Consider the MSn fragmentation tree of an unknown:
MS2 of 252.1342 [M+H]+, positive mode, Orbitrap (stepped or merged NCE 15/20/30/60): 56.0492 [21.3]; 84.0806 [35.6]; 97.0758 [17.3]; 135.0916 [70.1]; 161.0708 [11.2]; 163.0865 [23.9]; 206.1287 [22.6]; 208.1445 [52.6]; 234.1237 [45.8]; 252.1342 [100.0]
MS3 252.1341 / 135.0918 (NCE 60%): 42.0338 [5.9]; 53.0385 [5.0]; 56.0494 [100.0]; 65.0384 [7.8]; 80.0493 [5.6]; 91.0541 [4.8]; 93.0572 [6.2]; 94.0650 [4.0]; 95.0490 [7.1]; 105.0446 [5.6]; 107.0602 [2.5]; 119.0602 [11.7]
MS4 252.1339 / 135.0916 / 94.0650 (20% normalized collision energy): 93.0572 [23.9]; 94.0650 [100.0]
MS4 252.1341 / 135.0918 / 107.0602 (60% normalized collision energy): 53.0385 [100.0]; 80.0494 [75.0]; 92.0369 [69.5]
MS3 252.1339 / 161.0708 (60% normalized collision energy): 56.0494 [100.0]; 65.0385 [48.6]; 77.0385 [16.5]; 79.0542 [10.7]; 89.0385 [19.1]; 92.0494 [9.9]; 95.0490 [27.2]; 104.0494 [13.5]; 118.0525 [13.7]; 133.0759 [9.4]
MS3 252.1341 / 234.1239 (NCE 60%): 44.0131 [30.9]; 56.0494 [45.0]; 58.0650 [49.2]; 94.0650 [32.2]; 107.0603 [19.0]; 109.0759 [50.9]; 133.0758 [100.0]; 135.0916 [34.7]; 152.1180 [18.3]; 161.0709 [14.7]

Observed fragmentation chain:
C12H18N3O3+, minus C4H7NO3 gives C8H11N2+, minus C2H3N gives C6H8N+
C12H18N3O3+, minus C4H7NO3 gives C8H11N2+, minus C2H4 gives C6H7N2+
C12H18N3O3+, minus C3H9NO2 gives C9H9N2O+
C12H18N3O3+, minus H2O gives C12H16N3O2+
Formula	C12H17N3O3
Smiles	n1cc(C2C(C(=O)O)CC(=O)N2CC)c(C)n1C
